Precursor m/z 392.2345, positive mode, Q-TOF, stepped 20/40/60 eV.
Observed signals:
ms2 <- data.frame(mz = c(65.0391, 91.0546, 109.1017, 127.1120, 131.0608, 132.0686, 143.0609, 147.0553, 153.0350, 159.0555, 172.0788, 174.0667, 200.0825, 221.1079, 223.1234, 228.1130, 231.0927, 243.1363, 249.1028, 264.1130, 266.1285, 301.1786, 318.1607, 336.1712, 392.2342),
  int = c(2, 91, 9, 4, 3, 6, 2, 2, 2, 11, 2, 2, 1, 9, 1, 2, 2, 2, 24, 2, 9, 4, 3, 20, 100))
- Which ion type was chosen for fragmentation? [M+H]+
- what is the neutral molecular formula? C24H29N3O2
- Fragment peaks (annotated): 336.1712 C20H22N3O2+; 266.1285 C16H16N3O+; 249.1028 C16H13N2O+; 159.0555 C9H7N2O+; 91.0546 C7H7+
- Diagnostic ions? 91.0546 = benzyl/tropylium
- Which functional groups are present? tertiary amine; benzene ring; pyridine; pyrimidine
- Resolved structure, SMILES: CC1(C)CC(N(Cc2ccccc2)Cc2cc(=O)n3ccccc3n2)C(C)(C)O1
